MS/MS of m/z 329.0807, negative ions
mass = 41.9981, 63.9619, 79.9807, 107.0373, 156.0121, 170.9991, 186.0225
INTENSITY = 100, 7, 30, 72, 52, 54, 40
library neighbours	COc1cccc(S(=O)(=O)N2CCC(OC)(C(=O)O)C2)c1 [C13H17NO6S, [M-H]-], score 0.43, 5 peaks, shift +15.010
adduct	[M-H]-
neutral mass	330.0886
formula	C13H18N2O6S
diagnostic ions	41.9981 = cyanate
smiles	COc1ccc(S(=O)(=O)NC(C)(C)CC(=O)O)cc1C(N)=O
instrument	Orbitrap ID-X
collision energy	60% (normalized)
